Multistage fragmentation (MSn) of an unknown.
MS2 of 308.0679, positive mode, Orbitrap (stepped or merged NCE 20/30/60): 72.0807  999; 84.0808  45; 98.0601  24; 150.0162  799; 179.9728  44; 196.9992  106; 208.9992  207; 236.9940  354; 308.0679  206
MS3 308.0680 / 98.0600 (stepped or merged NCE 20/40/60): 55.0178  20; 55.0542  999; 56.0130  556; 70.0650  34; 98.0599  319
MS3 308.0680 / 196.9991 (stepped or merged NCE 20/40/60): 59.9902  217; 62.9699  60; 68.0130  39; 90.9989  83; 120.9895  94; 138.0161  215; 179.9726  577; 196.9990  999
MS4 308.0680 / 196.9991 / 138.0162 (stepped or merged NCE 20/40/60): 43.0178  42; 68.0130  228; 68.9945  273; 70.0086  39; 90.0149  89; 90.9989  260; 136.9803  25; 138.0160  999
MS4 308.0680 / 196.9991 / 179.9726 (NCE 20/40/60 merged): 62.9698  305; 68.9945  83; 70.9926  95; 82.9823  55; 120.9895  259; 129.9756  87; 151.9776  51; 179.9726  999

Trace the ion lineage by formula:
C11H13F3N3O2S+, minus C6H5F3N2OS gives C5H8NO+
C11H13F3N3O2S+, minus C6H9NO gives C5H4F3N2OS+, minus CHNS gives C4H3F3NO+
C11H13F3N3O2S+, minus C6H9NO gives C5H4F3N2OS+, minus H3N gives C5HF3NOS+
1. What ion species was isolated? [M+H]+
2. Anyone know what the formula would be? C11H12F3N3O2S
3. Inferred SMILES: O=C(CSc1nc(=O)cc(C(F)(F)F)[nH]1)N1CCCC1
